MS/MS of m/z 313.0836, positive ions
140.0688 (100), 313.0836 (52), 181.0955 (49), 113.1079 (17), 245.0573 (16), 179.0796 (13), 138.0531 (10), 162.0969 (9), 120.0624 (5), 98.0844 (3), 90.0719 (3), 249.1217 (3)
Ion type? [M+H]+
Monoisotopic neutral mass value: 312.0755
Q: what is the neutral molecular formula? C11H15F3N2O3S
Precursor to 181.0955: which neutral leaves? C4H4O3S
What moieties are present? tertiary amine, sulfonamide, piperazine, furan, trifluoromethyl
Assigned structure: FC(F)(F)C(C)N1CCN(S(=O)(=O)c2ccco2)CC1
Name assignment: 1-(furan-2-sulfonyl)-4-(1,1,1-trifluoropropan-2-yl)piperazine
Instrument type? Bruker timsTOF Pro 2
Energy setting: 20/40/60 eV combined
Collision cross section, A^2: 158.4
